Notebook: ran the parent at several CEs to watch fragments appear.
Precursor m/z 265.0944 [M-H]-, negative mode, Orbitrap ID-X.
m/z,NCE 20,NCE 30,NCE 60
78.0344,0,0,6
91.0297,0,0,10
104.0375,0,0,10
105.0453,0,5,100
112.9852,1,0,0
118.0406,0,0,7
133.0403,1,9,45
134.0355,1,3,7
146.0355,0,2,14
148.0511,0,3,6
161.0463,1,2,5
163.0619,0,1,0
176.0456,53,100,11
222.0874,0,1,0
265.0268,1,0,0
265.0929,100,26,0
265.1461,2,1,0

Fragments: 176.0456 C8H6N3O2-, 146.0355 C7H4N3O-, 133.0403 C7H5N2O-
Formula: C11H14N4O4
Class: Organoheterocyclic compounds > Pyrrolopyrimidines
Smiles: O=c1nc[nH]c2c(C3NC(CO)C(O)C3O)c[nH]c12
Name: Forodesine
